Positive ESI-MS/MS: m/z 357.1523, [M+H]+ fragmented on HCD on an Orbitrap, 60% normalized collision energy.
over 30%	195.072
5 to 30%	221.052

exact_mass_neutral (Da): 356.1449. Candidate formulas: C19H18F2N4O (+0.4 ppm), C16H27F3OS2 (-1.5 ppm), C10H21FN6O7 (-1.5 ppm); 37 CHNOPSFCl formulas within 5 ppm. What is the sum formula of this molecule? C19H18F2N4O. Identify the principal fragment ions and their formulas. 221.052 C11H7F2N2O+; 195.072 C10H9F2N2+. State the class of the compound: Haloquinolines. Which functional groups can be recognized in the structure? aniline nitrogen, urea, benzene ring, pyridine, aryl fluoride. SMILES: Cc1cc(NC(=O)Nc2ccc(N(C)C)cc2)c2cc(F)cc(F)c2n1.
